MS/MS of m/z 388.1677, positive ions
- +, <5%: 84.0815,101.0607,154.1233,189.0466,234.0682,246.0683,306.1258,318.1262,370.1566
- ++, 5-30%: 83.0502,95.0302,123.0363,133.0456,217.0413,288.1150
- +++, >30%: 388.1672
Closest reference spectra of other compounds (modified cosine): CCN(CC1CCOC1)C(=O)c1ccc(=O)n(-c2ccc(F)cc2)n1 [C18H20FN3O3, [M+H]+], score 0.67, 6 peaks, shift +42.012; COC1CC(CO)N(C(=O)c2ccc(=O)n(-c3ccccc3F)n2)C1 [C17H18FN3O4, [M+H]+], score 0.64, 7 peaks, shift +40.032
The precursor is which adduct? [M+H]+
Formula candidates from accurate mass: C14H26N7O2PS (-0.5 ppm), C20H22FN3O4 (+2.6 ppm), C13H31ClN5O2PS (-5.3 ppm), C12H23F2N5O7 (+10.0 ppm); 99 CHNOPSFCl formulas within 10 ppm
From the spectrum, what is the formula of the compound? C20H22FN3O4
Peak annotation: 288.1150 C15H15FN3O2+, 234.0682 C11H9FN3O2+, 217.0413 C11H6FN2O2+, 95.0302 C6H4F+, 83.0502 C5H7O+
Report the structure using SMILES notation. CCC1CN(C(=O)c2ccc(=O)n(-c3ccc(F)cc3)n2)CC2(CCOC2)O1
Instrument: Bruker timsTOF Pro 2
CE: 20/40/60 eV combined
CCS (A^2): 191.9
